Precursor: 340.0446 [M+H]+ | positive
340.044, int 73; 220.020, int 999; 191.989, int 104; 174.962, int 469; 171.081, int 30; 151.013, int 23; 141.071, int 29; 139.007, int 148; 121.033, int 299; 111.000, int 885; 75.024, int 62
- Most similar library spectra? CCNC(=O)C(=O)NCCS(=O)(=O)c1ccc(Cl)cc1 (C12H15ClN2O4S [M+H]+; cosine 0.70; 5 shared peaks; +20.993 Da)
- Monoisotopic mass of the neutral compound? 339.0366
- Formula: C12H18ClNO4S2
- Predicted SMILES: O=S(=O)(c1ccccc1Cl)N(CC)C(C)CS(C)(=O)=O
- MS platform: Bruker timsTOF Pro 2
- Energy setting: 20/40/60 eV combined
- Collision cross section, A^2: 161.4
